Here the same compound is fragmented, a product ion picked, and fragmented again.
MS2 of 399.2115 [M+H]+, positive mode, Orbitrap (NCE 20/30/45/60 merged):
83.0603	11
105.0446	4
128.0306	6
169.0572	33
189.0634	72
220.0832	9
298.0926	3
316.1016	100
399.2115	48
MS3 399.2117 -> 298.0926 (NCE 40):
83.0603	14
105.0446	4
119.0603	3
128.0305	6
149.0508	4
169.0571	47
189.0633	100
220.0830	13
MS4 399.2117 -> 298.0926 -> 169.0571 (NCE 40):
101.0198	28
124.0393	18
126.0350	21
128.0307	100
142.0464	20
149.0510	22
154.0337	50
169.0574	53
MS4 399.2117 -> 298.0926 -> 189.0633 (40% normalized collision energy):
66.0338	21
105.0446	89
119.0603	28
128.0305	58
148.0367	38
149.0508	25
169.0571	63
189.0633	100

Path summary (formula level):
C18H26F3N6O+ -(C6H15N)-> C12H11F3N5O+ -(C4H4FN3O)-> C8H7F2N2+
C18H26F3N6O+ -(C6H15N)-> C12H11F3N5O+ -(C4H3N3O)-> C8H8F3N2+
1. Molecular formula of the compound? C18H25F3N6O
2. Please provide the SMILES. CCCN(CCC)C(=O)c1cc2n(n1)C(C(F)(F)F)CC(c1cnn(C)c1)N2
